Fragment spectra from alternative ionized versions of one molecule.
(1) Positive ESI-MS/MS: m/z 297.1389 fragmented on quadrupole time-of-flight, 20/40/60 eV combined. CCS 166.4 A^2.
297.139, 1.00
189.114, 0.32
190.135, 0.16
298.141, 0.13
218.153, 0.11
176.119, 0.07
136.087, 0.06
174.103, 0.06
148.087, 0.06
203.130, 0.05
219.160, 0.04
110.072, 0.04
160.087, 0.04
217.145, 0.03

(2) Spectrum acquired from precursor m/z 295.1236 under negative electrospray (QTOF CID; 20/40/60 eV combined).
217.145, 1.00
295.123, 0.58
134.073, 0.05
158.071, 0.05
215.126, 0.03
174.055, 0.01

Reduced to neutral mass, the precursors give 296.1316 from 297.1389 as [M+H]+; 296.1309 from 295.1236 as [M-H]-.
- Candidate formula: C13H20N4O2S
- Note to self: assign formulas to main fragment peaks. from the [M+H]+ precursor, 218.153 C12H18N4+; 190.135 C11H16N3+; 189.114 C10H13N4+; 176.119 C10H14N3+; 136.087 C7H10N3+
- Resolved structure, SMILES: CS(=O)(=O)N1CC(c2nc(C3CC3)n[nH]2)C(C2CC2)C1
